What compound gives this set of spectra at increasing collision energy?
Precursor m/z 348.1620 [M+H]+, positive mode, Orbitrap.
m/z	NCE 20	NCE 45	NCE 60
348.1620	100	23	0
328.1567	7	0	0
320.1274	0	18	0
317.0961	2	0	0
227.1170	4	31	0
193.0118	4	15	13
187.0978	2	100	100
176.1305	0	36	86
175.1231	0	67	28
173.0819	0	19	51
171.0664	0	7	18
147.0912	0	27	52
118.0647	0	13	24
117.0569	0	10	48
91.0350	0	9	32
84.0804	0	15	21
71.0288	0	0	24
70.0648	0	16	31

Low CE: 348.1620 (C17H20F2N5O+) most intense. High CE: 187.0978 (C10H11N4+) most intense.
What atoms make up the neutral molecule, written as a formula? C17H19F2N5O
Which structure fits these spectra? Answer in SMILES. C=CCC(F)(F)C(=O)N1CCN(c2cc(-c3cccnc3)[nH]n2)CC1
